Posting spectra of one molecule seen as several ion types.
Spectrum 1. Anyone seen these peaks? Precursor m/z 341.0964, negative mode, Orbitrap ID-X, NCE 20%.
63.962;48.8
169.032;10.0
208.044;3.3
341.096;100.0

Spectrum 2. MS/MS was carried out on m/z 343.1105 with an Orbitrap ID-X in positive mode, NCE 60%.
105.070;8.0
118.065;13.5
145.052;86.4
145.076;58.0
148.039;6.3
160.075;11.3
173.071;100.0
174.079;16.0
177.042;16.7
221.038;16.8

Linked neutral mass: 342.1037 from 341.0964 as [M-H]-; 342.1032 from 343.1105 as [M+H]+
Q: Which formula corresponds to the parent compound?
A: C18H18N2O3S
Q: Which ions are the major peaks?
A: from the [M-H]- precursor, 169.032 C8H9O2S-, 63.962 O2S-
Q: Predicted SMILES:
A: Cc1cccc(CS(=O)(=O)NCc2ccc(-c3ccco3)nc2)c1
